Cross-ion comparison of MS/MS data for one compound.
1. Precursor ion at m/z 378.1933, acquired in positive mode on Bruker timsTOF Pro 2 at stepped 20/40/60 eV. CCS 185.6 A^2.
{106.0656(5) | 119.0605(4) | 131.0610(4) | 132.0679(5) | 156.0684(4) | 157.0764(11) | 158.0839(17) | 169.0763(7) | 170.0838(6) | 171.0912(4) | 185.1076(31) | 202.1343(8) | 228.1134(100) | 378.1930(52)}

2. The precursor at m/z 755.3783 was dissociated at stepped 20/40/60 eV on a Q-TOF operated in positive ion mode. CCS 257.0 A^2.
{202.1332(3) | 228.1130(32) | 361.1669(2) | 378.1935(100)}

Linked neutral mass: 377.1860 from 378.1933 as [M+H]+; 377.1855 from 755.3783 as [2M+H]+
Question: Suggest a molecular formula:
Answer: C21H23N5O2
Question: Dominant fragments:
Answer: from the [2M+H]+ precursor, 378.1935 C21H24N5O2+; 228.1130 C13H14N3O+; 202.1332 C12H16N3+
Question: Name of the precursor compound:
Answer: 4-(1H-1,3-benzodiazol-2-yl)-N-[(4-carbamoylphenyl)methyl]piperidine-1-carboxamide
Question: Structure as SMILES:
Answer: NC(=O)c1ccc(CNC(=O)N2CCC(c3nc4ccccc4[nH]3)CC2)cc1
